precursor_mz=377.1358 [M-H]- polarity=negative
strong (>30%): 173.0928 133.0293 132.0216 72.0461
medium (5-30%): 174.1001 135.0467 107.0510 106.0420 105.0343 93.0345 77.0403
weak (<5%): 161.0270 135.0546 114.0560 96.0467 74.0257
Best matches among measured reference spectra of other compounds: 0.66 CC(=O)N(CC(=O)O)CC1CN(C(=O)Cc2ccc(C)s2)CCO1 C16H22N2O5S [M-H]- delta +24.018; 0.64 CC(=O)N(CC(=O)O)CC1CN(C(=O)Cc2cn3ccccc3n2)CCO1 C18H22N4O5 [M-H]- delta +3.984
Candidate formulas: C18H22N2O7 (+1.0 ppm), C16H19FN6O4 (-5.6 ppm), C24H23FOS (-6.1 ppm); 126 CHNOPSFCl formulas within 10 ppm
Formula: C18H22N2O7
What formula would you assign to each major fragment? 173.0928 C7H13N2O3-; 133.0293 C8H5O2-; 132.0216 C8H4O2-; 107.0510 C7H7O-; 72.0461 C3H6NO-
Diagnostic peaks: 74.0257 = glycinate
Detected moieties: carboxylic acid, amide, benzene ring, morpholine
Candidate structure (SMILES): CC(=O)N(CC(=O)O)CC1CN(C(=O)Cc2ccc3c(c2)OCO3)CCO1
MS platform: Bruker timsTOF Pro 2
CE: 60 eV
CCS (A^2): 185.7
